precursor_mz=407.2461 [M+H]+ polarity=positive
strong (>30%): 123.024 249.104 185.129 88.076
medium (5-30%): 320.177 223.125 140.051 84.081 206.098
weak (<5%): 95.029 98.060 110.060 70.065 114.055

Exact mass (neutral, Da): 406.2380. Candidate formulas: C21H31FN4O3 (+2.0 ppm), C20H36ClFN2O3 (-2.5 ppm), C21H39FO2S2 (+3.1 ppm), C17H35F4N2O2P (+3.9 ppm); 56 CHNOPSFCl formulas within 10 ppm. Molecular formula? C21H31FN4O3. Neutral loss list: C4H9NO (morpholine) to 320.177. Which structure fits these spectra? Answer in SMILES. CC(C)(CNC(=O)N1CCC(NC(=O)c2ccc(F)cc2)CC1)N1CCOCC1. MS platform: Bruker timsTOF Pro 2. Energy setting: 40 eV. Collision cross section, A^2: 195.0.
